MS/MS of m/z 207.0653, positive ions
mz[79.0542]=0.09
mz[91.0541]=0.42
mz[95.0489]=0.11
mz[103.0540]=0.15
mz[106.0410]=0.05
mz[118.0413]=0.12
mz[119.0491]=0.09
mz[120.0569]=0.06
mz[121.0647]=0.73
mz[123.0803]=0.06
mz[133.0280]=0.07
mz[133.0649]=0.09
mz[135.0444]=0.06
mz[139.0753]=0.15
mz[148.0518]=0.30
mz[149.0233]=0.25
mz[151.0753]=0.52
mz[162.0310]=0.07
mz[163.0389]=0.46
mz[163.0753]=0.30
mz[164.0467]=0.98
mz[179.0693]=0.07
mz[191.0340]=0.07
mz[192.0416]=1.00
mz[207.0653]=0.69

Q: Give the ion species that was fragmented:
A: [M+H]+
Q: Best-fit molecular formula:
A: C11H10O4
Q: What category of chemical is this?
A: Coumarins and derivatives
Q: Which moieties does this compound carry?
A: methoxy; benzene ring
Q: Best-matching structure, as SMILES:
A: COc1cc(OC)c2ccc(=O)oc2c1
Q: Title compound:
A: citropten
Q: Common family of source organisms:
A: Rutaceae
Q: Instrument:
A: Orbitrap ID-X
Q: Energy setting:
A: 45% (normalized)
